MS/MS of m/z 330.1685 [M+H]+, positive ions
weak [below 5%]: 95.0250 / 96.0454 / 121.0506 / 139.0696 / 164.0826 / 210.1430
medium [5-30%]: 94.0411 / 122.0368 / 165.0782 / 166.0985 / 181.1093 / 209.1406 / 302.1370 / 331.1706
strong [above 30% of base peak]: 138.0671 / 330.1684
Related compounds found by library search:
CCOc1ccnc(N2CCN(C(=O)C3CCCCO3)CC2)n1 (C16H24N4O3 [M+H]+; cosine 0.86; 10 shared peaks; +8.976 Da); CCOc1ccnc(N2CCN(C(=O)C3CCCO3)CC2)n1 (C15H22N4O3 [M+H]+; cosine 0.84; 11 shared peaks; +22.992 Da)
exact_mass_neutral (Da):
329.1600
Possible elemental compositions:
C14H23F4NO3 (-0.6 ppm), C17H22F3NO2 (+2.9 ppm), C15H19N7O2 (+3.6 ppm); 37 CHNOPSFCl formulas within 10 ppm
Assigned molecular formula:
C15H19N7O2
Molecular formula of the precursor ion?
C15H20N7O2+
Interpreted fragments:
302.1370 C13H16N7O2+, 209.1406 C10H17N4O+, 181.1093 C8H13N4O+, 166.0985 C8H12N3O+, 165.0782 C7H9N4O+, 138.0671 C6H8N3O+, 122.0368 C5H4N3O+, 94.0411 C4H4N3+
Losses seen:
C2H4 (ethylene) to 302.1370
Output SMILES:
CCOc1ccnc(N2CCN(C(=O)c3nccnc3N)CC2)n1
Putative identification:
3-[4-(4-ethoxypyrimidin-2-yl)piperazine-1-carbonyl]pyrazin-2-amine
MS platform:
Bruker timsTOF Pro 2
Energy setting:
stepped 20/40/60 eV
